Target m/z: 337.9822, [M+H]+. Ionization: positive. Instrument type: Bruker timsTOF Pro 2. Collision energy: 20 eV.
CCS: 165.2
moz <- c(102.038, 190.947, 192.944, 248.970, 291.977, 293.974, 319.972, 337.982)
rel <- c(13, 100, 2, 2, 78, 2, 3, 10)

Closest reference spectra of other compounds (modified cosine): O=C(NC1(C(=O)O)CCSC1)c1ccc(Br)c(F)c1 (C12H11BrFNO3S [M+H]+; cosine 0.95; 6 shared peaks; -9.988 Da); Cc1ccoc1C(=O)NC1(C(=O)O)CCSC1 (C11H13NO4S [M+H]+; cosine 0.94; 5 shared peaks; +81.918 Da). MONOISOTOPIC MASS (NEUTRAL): 336.9742. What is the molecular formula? C12H10Cl2FNO3S. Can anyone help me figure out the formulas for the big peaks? 319.972 C12H9Cl2FNO2S+; 291.977 C11H9Cl2FNOS+; 190.947 C7H2Cl2FO+; 102.038 C4H8NS+. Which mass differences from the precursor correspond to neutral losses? H2O (water) to 319.972; CH2O2 (formic acid (or H2O + CO)) to 291.977. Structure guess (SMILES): O=C(NC1(C(=O)O)CCSC1)c1cc(F)c(Cl)cc1Cl.
